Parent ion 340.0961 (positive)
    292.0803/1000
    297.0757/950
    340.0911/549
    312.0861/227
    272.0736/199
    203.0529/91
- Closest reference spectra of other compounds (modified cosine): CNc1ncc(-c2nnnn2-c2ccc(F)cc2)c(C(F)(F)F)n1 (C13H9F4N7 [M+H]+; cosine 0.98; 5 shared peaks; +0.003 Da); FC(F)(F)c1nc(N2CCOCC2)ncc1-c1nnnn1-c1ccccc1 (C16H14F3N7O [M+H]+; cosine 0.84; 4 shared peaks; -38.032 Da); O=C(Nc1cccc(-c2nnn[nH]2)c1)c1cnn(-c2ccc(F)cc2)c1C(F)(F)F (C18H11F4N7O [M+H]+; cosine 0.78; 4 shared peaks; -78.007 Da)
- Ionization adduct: [M+H]+
- Neutral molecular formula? C17H14ClN5O
- Looking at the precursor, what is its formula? C17H15ClN5O+
- Translate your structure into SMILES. C1c2ccccc2N(C(=O)c2nnn(-c3ccc(Cl)cc3)n2)C1C
- Instrument: Orbitrap ID-X
- Energy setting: 20% (normalized)
